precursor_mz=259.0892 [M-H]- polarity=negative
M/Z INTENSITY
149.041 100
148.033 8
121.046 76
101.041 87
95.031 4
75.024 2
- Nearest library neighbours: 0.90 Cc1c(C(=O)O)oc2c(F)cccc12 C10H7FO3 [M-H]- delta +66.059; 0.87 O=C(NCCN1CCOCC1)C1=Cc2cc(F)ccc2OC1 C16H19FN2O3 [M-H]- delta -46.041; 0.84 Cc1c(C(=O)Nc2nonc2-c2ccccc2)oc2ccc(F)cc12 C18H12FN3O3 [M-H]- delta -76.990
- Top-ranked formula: C14H13FN2O2
- Annotated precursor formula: C14H12FN2O2-
- Structure, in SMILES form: CC(C#N)CNC(=O)C1=Cc2cc(F)ccc2OC1
- Instrument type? Bruker timsTOF Pro 2
- Energy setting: 40 eV
- CCS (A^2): 159.2
